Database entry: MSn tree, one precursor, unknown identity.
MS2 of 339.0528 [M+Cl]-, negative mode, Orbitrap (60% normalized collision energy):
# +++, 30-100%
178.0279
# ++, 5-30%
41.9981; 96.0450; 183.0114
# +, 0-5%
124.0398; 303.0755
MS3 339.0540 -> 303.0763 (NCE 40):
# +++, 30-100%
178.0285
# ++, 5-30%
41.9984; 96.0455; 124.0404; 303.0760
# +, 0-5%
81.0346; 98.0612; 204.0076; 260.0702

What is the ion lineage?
C13H12ClF4N2O2- -(ClH)-> C13H11F4N2O2-
Formula: C13H12F4N2O2
Smiles: O=C1CCCC(C(=O)Nc2ccc(F)c(C(F)(F)F)c2)N1
